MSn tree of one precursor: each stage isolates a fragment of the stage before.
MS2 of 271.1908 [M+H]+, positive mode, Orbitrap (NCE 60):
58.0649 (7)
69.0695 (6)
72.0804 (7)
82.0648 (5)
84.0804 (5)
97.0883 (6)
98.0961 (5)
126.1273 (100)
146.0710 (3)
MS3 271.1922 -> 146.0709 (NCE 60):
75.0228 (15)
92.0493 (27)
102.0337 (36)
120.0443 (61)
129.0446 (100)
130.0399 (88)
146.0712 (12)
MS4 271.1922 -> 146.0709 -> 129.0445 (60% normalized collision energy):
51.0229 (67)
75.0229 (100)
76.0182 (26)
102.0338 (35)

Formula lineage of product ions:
C16H23N4+ -(C8H15N)-> C8H8N3+ -(H3N)-> C8H5N2+
Q: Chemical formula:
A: C16H22N4
Q: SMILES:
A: CCN1CCC(CNc2ncnc3ccccc23)CC1
